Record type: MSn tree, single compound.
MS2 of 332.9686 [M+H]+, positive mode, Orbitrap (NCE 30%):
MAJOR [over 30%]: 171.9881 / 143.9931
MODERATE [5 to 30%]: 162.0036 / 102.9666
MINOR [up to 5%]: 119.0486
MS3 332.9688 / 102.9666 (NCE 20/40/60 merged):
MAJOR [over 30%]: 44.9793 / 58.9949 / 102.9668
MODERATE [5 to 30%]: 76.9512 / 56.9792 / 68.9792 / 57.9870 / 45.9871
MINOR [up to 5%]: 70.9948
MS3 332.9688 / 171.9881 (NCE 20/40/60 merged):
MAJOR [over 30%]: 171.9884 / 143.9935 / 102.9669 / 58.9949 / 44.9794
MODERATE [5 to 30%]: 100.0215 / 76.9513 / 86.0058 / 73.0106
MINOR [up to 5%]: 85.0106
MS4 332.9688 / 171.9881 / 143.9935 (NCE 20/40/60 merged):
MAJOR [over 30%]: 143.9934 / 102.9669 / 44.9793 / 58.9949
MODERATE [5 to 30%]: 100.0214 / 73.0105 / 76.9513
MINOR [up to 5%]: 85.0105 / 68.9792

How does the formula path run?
C12H11Cl2N2OS2+, minus C6H5Cl2N gives C6H6NOS2+, minus CO gives C5H6NS2+
Formula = C12H10Cl2N2OS2
Smiles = Cc1csc(SCC(=O)Nc2c(Cl)cccc2Cl)n1
